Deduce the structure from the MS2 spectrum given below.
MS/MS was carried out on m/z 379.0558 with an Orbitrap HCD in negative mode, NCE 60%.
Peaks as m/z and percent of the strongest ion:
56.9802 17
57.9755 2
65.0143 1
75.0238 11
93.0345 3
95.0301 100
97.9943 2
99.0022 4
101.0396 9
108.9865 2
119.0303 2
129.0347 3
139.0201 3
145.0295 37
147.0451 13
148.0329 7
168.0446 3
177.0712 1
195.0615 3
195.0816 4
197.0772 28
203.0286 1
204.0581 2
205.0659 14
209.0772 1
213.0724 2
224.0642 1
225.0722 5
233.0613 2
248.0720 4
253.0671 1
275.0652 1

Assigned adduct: [M-H]-. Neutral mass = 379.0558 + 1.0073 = 380.0631 Da.
96 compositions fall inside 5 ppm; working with C20H13FN2O3S (0.0 ppm; RDBE 15).
Consistent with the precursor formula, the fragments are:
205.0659 C15H9O-, loss of C5H3FN2O2S
197.0772 C14H10F-, loss of C6H2N2O3S
147.0451 C9H7O2-, loss of C11H5FN2OS
145.0295 C9H5O2-, loss of C11H7FN2OS
101.0396 C8H5-, loss of C12H7FN2O3S
95.0301 C6H4F-, loss of C14H8N2O3S
75.0238 C6H3-, loss of C14H9FN2O3S
Fragment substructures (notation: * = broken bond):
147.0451 *C(=O)C(*)=C(O)c1ccccc1
145.0295 *C(=O)C(*)=C(O)c1ccccc1
95.0301 *c1ccccc1F
75.0238 *c1ccccc1
Pretty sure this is O=C1C(=O)N(c2nccs2)C(c2ccccc2F)C1=C(O)c1ccccc1 - formula checks out as C20H13FN2O3S.
